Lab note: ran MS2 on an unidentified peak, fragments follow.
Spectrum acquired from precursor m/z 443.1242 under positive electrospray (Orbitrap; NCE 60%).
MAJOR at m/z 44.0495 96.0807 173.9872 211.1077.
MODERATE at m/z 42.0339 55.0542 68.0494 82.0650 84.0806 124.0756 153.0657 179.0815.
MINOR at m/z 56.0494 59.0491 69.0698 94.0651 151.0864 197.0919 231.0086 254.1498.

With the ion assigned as [M+H]+, the free molecule has mass 443.1242 - 1.0073 = 442.1169.
formula_candidates=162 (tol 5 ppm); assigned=C19H24Cl2N4O4; error=-1.2 ppm; rdbe=9
Can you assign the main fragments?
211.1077 C10H15N2O3+, loss of C9H10Cl2N2O
179.0815 C9H11N2O2+, loss of C10H14Cl2N2O2
173.9872 C7H6Cl2N+, loss of C12H19N3O4
153.0657 C7H9N2O2+, loss of C12H16Cl2N2O2
96.0807 C6H10N+, loss of C13H15Cl2N3O4
84.0806 C5H10N+, loss of C14H15Cl2N3O4; tetrahydropyridinium (piperidine type)
82.0650 C5H8N+, loss of C14H17Cl2N3O4
55.0542 C4H7+, loss of C15H18Cl2N4O4
44.0495 C2H6N+, loss of C17H19Cl2N3O4
Pieces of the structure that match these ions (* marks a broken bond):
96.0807 *CN1CCC(*)CC1
84.0806 *C1CCN(*)CC1
82.0650 *C1CCN(*)CC1
So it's COCCN1C(=O)CN(C2CCN(CC(=O)Nc3ccc(Cl)c(Cl)c3)CC2)C1=O, which fits C19H24Cl2N4O4.
